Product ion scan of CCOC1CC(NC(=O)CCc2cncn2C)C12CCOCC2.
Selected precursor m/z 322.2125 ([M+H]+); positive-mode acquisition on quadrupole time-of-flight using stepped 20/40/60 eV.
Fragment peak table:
77.0388:29 83.0605:24 91.0551:23 93.0705:37 95.0611:433 109.0767:121 123.0815:22 137.0720:353 140.1075:22 154.0983:50 180.1138:109 246.1605:27 250.1549:50 276.1712:71 322.2127:999
